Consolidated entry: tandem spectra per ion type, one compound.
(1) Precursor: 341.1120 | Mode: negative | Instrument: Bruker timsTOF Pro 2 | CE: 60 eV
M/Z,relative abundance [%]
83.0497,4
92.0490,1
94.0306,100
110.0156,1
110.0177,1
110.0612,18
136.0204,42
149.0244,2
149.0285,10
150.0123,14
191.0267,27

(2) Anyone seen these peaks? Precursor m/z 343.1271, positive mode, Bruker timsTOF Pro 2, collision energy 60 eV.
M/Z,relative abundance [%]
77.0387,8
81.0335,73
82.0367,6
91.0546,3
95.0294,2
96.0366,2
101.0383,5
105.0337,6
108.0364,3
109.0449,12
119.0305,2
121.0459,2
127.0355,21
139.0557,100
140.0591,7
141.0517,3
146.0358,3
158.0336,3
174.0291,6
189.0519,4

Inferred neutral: 342.1193 from 341.1120 as [M-H]-, 342.1198 from 343.1271 as [M+H]+
{"formula": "C16H17F3N2O3", "fragments": "from the [M+H]+ precursor, 139.0557 C8H8FO+, 109.0449 C7H6F+, 105.0337 C7H5O+, 81.0335 C5H5O+, 77.0387 C6H5+", "smiles": "c1cc(C(NC(=O)N(C)Cc2ccco2)C(F)F)cc(F)c1OC"}
